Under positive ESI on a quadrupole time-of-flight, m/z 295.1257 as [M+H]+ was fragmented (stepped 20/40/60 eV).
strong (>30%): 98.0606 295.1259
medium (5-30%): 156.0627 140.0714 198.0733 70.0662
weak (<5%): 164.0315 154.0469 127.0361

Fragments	198.0733 C10H10F2NO+; 156.0627 C8H8F2N+; 140.0714 C7H10NO2+; 98.0606 C5H8NO+; 70.0662 C4H8N+
Formula	C15H16F2N2O2
Groups	amide; lactam; benzene ring; aryl fluoride
Name	6-[2-(4,6-difluoro-2,3-dihydro-1H-indol-1-yl)-2-oxoethyl]piperidin-2-one
Smiles	O=C1CCCC(CC(=O)N2CCc3c(F)cc(F)cc32)N1
